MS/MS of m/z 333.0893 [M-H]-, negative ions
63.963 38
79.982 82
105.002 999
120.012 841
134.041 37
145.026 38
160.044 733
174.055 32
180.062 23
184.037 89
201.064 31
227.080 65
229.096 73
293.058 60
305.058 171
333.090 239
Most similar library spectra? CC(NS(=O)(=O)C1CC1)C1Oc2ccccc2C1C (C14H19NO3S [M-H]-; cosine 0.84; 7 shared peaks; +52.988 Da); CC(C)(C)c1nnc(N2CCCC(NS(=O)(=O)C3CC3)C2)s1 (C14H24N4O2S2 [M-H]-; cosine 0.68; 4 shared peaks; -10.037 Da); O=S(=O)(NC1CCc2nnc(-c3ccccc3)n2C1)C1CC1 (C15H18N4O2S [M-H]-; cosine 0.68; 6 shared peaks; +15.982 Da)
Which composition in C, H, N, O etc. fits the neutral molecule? C14H17F3N2O2S
Precursor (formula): C14H16F3N2O2S-
Exercise: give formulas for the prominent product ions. 160.044 C6H10NO2S-; 120.012 C3H6NO2S-; 105.002 C3H5O2S-
Unsaturation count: 6
Detected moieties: aniline nitrogen, sulfonamide, benzene ring, pyrrolidine, trifluoromethyl
SMILES: S(=O)(=O)(NC1CCN(c2ccccc2C(F)(F)F)C1)C1CC1
Instrument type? Bruker timsTOF Pro 2
Energy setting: 40 eV
Collision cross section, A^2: 172.2
